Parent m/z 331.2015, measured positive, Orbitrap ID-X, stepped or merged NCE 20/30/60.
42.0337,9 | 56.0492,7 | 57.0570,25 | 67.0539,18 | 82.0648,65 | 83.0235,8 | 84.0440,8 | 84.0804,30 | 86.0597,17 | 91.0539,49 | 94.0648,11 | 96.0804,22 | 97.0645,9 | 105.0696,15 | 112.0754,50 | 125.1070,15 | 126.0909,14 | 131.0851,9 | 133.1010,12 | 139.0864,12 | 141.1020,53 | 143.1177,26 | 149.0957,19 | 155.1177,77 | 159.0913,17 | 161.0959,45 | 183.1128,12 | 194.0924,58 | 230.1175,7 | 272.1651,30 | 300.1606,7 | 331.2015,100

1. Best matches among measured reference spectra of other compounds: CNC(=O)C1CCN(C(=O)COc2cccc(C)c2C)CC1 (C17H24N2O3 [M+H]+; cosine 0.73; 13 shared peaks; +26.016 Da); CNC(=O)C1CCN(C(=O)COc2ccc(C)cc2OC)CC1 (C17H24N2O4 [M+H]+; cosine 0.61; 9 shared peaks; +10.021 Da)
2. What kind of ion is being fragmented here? [M+H]+
3. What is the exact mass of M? 330.1943
4. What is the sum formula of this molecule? C19H26N2O3
5. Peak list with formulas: 155.1177 C8H15N2O+, 141.1020 C7H13N2O+, 112.0754 C6H10NO+, 91.0539 C7H7+, 82.0648 C5H8N+
6. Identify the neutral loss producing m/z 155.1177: C11H12O2
7. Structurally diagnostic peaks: 91.0539 = benzyl/tropylium, 84.0804 = tetrahydropyridinium (piperidine type)
8. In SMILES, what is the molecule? CNC(=O)C1CCN(C(=O)COc2ccc3c(c2)CCCC3)CC1
